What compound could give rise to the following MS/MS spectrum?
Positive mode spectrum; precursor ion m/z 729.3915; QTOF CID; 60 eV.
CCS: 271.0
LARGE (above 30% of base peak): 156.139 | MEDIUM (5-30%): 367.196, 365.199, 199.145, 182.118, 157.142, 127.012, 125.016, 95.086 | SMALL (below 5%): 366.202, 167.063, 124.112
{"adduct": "[2M+H]+", "formula": "C20H29ClN2O2", "groups": "methoxy; urea; benzene ring; aryl chloride", "smiles": "COCC1(C2CCC2)CN(C(=O)NC(c2ccccc2Cl)C(C)C)C1"}
